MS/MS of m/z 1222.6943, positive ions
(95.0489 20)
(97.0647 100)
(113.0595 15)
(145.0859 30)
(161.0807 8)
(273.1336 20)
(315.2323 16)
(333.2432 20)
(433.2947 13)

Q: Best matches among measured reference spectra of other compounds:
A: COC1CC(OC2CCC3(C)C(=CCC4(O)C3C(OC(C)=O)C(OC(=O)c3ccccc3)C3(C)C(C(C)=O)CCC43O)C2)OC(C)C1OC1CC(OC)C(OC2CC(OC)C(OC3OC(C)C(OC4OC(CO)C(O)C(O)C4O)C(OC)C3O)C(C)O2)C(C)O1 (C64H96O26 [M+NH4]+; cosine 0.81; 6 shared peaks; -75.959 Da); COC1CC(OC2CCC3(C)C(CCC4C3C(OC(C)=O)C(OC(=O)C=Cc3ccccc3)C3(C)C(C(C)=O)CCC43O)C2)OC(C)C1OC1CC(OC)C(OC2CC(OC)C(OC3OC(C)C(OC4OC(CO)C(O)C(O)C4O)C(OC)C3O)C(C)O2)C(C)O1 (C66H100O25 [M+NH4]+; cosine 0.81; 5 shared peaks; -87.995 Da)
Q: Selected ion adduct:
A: [M+NH4]+
Q: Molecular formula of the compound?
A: C60H100O24
Q: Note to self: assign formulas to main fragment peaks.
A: 433.2947 C26H41O5+, 333.2432 C21H33O3+, 97.0647 C6H9O+
Q: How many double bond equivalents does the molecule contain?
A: 11
Q: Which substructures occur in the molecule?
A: ester, alcohol, methoxy, glycoside, steroid-type tetracycle
Q: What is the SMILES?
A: C1(OC2CC(OC)C(OC3CC(OC)C(OC4CC(OC)C(OC5OC(C)C(OC6OC(CO)C(O)C(O)C6O)C(OC)C5O)C(C)O4)C(C)O3)C(C)O2)CCC2(C)C(CCC3C2C(O)C(O)C2(C)C(C(C)OC(=O)C(C)=CC)CCC32O)C1
Q: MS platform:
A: Orbitrap ID-X
Q: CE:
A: 20% (normalized)
